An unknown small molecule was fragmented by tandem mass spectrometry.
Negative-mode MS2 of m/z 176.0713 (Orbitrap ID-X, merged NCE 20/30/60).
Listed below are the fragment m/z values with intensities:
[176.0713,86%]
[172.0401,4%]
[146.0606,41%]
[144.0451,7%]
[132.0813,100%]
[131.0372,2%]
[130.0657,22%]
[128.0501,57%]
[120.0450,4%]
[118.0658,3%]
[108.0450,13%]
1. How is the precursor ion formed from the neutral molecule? [M-H]-
2. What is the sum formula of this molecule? C10H11NO2
3. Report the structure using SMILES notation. O=C(O)c1ccnc2c1CCCC2
4. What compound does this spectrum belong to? 5,6,7,8-Tetrahydroquinoline-4-carboxylic acid
